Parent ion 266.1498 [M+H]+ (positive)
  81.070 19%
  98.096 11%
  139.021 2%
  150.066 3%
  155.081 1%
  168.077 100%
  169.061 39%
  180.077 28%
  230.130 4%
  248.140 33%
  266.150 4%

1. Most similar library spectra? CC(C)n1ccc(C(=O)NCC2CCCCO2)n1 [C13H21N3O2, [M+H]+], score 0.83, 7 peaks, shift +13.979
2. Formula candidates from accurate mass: C11H21F2N3S (+0.4 ppm), C13H19N3O3 (-0.4 ppm), C8H20ClN7O (+2.8 ppm); 5 CHNOPSFCl formulas within 5 ppm
3. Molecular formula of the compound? C13H19N3O3
4. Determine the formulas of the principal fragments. 248.140 C13H18N3O2+, 180.077 C8H10N3O2+, 168.077 C7H10N3O2+
5. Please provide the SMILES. Cc1n[nH]c(=O)c(C(=O)NCC2CCCC2O)c1C
6. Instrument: Orbitrap ID-X
7. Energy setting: NCE 20%
